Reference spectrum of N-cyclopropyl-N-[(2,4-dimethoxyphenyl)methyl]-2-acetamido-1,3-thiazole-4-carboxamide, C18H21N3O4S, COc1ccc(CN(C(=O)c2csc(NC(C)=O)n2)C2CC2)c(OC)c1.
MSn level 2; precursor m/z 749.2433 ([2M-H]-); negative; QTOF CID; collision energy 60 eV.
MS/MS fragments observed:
Intense (> 30 %): 374.1180 [C18H20N3O4S-]
Moderate (5–30 %): 139.0344 [C6H7N2S-],238.0629
Faint (≤ 5 %): 82.0303 [C4H4NO-],154.0165,196.0537 [C8H10N3OS-],277.0699,325.1193
